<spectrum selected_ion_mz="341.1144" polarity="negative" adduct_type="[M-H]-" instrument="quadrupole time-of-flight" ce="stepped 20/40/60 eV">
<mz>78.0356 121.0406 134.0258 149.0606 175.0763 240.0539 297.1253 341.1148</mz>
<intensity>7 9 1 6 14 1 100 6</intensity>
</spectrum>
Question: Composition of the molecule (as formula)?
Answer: C18H18N2O5
Question: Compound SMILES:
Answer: CCC(NC(=O)c1cccc(C(=O)O)n1)c1ccc2c(c1)OCCO2
